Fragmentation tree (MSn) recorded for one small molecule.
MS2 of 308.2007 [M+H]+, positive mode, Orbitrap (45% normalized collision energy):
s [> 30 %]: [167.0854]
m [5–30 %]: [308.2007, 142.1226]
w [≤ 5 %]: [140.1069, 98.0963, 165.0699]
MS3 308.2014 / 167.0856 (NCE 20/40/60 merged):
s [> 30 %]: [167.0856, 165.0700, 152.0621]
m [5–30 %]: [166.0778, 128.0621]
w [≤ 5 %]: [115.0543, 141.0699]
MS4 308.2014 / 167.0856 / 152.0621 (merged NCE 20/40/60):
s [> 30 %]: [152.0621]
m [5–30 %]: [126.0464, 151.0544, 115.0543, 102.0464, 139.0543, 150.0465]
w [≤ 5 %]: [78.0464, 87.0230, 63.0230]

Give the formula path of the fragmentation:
C21H26NO+, minus C8H15NO gives C13H11+, minus CH3 gives C12H8+
So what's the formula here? C21H25NO
Name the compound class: Diphenylmethanes
SMILES: CN1C2CCC1CC(OC(c1ccccc1)c1ccccc1)C2
Identity: benztropine
